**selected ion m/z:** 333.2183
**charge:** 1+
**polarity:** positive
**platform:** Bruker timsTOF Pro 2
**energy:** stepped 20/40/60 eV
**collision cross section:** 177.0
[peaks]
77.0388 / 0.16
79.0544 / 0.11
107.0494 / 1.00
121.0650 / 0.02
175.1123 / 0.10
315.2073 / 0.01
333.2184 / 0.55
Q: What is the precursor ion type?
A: [M+H]+
Q: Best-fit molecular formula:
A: C19H28N2O3
Q: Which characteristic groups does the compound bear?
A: amide; alcohol; tertiary amine; benzene ring; piperidine
Q: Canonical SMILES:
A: NC(=O)CC1(O)CCCN(Cc2ccccc2OC2CCCC2)C1
